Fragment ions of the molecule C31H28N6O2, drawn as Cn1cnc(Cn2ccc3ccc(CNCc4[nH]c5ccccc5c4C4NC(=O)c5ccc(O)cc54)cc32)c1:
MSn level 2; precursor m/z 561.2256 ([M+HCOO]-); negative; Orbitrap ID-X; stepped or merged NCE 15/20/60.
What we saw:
515.218 999 C31H27N6O2-
232.076 817 C16H10NO-
231.068 244
275.082 165 C17H11N2O2-
247.087 92 C16H11N2O-
246.080 54
